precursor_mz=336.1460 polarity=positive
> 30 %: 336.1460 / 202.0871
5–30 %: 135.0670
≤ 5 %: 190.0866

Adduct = [M+H]+
Neutral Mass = 335.1382
Formula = C18H17N5O2
Fragments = 202.0871 C12H12NO2+, 135.0670 C6H7N4+
Smiles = c1cc(OC)ccc1-c1nc(CCNc2ncnc3[nH]ccc23)co1
Name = N-{2-[2-(4-methoxyphenyl)-1,3-oxazol-4-yl]ethyl}-7H-pyrrolo[2,3-d]pyrimidin-4-amine
Instrument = Bruker timsTOF Pro 2
Collision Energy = 20 eV
Ccs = 179.1
